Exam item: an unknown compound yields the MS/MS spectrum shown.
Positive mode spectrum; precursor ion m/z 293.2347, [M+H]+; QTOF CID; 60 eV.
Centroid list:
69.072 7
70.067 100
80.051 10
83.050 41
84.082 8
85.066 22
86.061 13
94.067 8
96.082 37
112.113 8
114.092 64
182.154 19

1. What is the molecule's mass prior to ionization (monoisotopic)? 292.2263
2. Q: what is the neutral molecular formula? C16H28N4O
3. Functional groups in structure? tertiary amine
4. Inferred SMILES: C1COC(CN(Cc2nnc(C)n2CC)C2CCCC2)C1
5. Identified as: N-[(4-ethyl-5-methyl-4H-1,2,4-triazol-3-yl)methyl]-N-[(oxolan-2-yl)methyl]cyclopentanamine
